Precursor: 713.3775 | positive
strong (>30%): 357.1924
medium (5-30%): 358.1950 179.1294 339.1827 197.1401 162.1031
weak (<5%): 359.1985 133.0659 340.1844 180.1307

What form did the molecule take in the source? [2M+H]+
Which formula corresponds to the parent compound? C19H24N4O3
Note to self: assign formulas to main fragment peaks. 357.1924 C19H25N4O3+, 339.1827 C19H23N4O2+, 197.1401 C9H17N4O+, 179.1294 C9H15N4+, 162.1031 C9H12N3+, 133.0659 C9H9O+
In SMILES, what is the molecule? Cn1cnnc1C1CC(O)C(CNC(=O)Cc2ccc3c(c2)CCO3)C1
MS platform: Bruker timsTOF Pro 2
Collision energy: 20/40/60 eV combined
CCS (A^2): 249.4
